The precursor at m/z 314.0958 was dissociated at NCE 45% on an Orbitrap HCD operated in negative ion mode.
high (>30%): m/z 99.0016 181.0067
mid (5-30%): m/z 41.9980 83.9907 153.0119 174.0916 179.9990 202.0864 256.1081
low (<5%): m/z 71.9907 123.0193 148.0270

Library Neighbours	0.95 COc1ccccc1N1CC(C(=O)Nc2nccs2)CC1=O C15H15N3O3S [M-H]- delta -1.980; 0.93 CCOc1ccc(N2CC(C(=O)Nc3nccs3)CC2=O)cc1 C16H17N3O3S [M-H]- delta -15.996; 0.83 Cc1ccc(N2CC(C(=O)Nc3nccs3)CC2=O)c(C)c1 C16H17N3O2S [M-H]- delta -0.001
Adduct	[M-H]-
Formula	C16H17N3O2S
Fragments	202.0864 C12H12NO2-, 181.0067 C7H5N2O2S-, 99.0016 C3H3N2S-
Smiles	Cc1cc(C)cc(N2CC(C(=O)Nc3nccs3)CC2=O)c1
Name	1-(3,5-dimethylphenyl)-5-oxo-N-(1,3-thiazol-2-yl)pyrrolidine-3-carboxamide
